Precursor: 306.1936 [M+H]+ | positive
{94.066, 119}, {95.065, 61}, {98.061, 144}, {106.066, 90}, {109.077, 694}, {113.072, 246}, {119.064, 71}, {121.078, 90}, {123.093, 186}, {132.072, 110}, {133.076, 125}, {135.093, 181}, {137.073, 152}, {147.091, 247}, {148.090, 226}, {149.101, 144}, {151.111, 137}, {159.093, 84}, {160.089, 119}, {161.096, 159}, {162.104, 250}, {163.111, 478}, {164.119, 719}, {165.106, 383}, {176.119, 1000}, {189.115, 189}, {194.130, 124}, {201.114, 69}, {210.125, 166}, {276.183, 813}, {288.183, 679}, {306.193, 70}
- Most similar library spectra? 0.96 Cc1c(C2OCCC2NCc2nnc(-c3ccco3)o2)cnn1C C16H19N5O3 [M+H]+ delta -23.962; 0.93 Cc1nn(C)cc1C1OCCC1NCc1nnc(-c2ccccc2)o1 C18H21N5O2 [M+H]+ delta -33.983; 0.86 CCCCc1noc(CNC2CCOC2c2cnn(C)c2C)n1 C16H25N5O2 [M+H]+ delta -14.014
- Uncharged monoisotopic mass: 305.1852
- MolecularFormula: C15H23N5O2
- Fragment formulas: 288.183 C15H22N5O+; 276.183 C14H22N5O+; 176.119 C10H14N3+; 164.119 C9H14N3+; 109.077 C6H9N2+
- Rings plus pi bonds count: 7
- Compound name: (2R,3S)-2-(1,3-dimethyl-1H-pyrazol-4-yl)-N-{[5-(propan-2-yl)-1,3,4-oxadiazol-2-yl]methyl}oxolan-3-amine
- Inferred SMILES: Cc1nn(C)cc1C1OCCC1NCc1nnc(C(C)C)o1
- Instrument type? Bruker timsTOF Pro 2
- CE: 20/40/60 eV combined
